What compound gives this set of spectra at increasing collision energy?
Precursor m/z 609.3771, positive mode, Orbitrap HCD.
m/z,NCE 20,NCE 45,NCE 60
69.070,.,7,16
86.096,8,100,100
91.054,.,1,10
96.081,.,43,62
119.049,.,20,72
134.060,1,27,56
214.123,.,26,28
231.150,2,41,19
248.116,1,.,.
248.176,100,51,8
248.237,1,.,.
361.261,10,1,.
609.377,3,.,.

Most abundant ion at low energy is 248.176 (C14H22N3O+); at high energy it is 86.096 (C5H12N+).
1. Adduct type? [M+H]+
2. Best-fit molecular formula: C33H48N6O5
3. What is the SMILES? CCC(C)C(NC(=O)C(CC1CCCCC1)NC(=O)c1ccno1)C(=O)NCc1cccc(C(=O)N2CCC(CN)CC2)c1
